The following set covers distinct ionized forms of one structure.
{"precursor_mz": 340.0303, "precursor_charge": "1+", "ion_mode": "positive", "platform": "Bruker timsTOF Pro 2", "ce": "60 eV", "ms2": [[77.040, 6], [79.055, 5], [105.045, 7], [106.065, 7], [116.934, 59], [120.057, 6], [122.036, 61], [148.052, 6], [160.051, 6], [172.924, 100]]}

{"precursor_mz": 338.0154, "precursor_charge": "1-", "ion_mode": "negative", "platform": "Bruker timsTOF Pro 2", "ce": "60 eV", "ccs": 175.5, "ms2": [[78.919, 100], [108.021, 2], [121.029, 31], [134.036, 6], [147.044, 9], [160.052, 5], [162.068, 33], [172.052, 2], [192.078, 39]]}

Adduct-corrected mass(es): 339.0230 from 340.0303 as [M+H]+, 339.0227 from 338.0154 as [M-H]-.
FORMULA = C13H14BrN3O3
FRAGMENTS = from the [M+H]+ precursor, 172.924 C5H2BrO2+; 122.036 C5H4N3O+; 116.934 C3H2Br+; 106.065 C7H8N+; 105.045 C6H5N2+
SMILES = C1CCC(c2cc(NC(=O)c3ccc(Br)o3)n[nH]2)CO1
